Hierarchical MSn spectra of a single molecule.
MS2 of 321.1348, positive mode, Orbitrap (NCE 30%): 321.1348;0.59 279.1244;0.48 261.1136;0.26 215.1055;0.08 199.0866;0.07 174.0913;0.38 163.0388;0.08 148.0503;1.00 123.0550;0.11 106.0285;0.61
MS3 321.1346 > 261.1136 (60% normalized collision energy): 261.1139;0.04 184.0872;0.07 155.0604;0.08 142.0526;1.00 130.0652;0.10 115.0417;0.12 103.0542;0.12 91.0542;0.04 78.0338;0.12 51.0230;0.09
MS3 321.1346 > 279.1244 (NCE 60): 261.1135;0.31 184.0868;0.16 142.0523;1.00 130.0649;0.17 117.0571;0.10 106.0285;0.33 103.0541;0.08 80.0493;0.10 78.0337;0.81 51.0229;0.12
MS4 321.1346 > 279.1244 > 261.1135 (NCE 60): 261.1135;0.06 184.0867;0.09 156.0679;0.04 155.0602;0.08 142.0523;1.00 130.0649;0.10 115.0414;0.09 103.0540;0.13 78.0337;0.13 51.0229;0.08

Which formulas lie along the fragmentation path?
C18H17N4O2+ -(C2H4O2)-> C16H13N4+
C18H17N4O2+ -(C2H2O)-> C16H15N4O+ -(H2O)-> C16H13N4+
ADDUCT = [M+H]+
FORMULA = C18H16N4O2
SMILES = Cc1cccc(N2CC(c3noc(-c4ccncc4)n3)CC2=O)c1
